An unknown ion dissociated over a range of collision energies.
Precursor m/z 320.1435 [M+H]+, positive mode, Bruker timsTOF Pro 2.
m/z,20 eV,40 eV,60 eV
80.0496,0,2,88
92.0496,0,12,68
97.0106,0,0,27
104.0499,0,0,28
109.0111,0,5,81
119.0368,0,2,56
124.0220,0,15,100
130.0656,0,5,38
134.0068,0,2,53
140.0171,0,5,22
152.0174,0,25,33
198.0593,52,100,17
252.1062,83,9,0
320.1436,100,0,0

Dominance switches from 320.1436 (C16H22N3O2S+) to 124.0220 (C6H6NS+) across the collision energy range.
Based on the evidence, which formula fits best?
C16H21N3O2S
Substance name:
1-[2-(ethanesulfonyl)phenyl]-4-(1H-imidazol-1-yl)piperidine
Putative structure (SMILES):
CCS(=O)(=O)c1ccccc1N1CCC(n2ccnc2)CC1
